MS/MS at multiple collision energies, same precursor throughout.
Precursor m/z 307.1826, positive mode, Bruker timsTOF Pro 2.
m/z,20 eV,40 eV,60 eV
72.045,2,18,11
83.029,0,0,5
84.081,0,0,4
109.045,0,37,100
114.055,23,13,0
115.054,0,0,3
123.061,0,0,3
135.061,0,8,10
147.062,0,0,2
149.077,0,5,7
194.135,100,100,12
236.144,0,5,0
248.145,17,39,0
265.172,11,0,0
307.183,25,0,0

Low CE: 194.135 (C12H17FN+) most intense. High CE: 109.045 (C7H6F+) most intense.
1. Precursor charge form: [M+H]+
2. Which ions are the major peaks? 265.172 C15H22FN2O+, 248.145 C15H19FNO+, 194.135 C12H17FN+, 135.061 C9H8F+, 114.055 C5H8NO2+, 109.045 C7H6F+, 72.045 C3H6NO+
3. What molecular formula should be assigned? C17H23FN2O2
4. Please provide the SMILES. CC(=O)NCCC(=O)N1CCC(Cc2ccc(F)cc2)CC1
